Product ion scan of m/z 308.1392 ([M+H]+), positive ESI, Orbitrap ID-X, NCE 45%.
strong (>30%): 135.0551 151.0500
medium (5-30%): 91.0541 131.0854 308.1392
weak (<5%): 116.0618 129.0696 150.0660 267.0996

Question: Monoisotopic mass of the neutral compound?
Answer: 307.1321
Question: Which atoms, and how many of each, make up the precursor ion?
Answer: C18H18N3O2+
Question: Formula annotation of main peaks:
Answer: 131.0854 C10H11+; 91.0541 C7H7+
Question: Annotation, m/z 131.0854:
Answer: C10H11+
Question: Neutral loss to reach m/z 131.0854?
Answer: C8H7N3O2
Question: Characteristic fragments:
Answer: 91.0541 = benzyl/tropylium
Question: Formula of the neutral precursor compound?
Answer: C18H17N3O2
Question: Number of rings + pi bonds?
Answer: 12
Question: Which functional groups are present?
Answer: benzene ring, pyridine
Question: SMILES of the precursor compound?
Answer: Cn1ccc(-c2noc(C(c3ccccc3)C3CC3)n2)cc1=O
